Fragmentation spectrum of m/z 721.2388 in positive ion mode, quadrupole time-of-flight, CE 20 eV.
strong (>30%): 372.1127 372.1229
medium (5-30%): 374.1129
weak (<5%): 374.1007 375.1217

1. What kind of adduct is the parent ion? [2M+Na]+
2. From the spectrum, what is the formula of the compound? C17H20FN3O2S
3. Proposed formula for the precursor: C34H40F2N6NaO4S2+
4. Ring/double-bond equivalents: 9
